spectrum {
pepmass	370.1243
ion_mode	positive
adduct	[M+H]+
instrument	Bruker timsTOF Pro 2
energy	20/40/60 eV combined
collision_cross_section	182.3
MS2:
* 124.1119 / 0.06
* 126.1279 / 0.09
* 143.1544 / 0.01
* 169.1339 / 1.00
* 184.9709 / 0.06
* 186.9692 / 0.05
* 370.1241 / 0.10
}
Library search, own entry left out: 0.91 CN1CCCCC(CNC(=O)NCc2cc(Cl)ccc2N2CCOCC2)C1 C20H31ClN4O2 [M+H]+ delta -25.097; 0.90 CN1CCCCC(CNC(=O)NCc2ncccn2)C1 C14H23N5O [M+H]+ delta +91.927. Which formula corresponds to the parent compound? C15H24BrN5O. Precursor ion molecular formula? C15H25BrN5O+. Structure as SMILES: CC(NC(=O)NCC1CCCCN(C)C1)c1ncc(Br)cn1.
